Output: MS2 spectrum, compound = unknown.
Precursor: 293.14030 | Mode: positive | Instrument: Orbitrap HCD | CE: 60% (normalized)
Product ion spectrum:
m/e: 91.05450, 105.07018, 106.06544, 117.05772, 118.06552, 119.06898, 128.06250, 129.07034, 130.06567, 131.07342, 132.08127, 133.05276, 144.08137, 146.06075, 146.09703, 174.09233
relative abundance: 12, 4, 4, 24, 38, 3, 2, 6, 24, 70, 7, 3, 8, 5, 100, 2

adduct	[M+H]+
formula	C17H16N4O
smiles	CC1Cc2ccccc2N1C(=O)Cn1nnc2ccccc21
